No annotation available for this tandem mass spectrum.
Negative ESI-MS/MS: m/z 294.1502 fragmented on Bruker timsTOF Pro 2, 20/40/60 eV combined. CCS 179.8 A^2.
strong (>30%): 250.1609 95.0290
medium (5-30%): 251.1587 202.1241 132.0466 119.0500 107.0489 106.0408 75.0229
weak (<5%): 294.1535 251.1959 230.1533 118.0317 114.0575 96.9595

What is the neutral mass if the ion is [M-H]-? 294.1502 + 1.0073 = 295.1575 Da.
Exam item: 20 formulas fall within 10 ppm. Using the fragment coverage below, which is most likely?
C10H23FN5O2P +0.5 ppm, 81%
C9H19F2N7O2 +2.2 ppm, 81%
C16H22FNO3 -3.0 ppm, 96%
Going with C16H22FNO3 here - most fragments fit it, -3.0 ppm off, RDBE 6.
Breaking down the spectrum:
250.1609 C15H21FNO-, loss of carbon dioxide (CO2)
107.0489 C7H7O-, loss of C9H14FNO2
106.0408 C7H6O-, loss of C9H15FNO2
95.0290 C6H4F-, loss of C10H17NO3
75.0229 C6H3-, loss of C10H18FNO3
Fragment-to-structure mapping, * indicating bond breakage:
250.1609 *C(c1ccccc1F)N1CCC(CO)(CCC)C1
95.0290 *c1ccccc1F
75.0229 *c1ccccc1*
Confirmed: CCCC1(CO)CCN(C(C(=O)O)c2ccccc2F)C1 (C16H22FNO3).
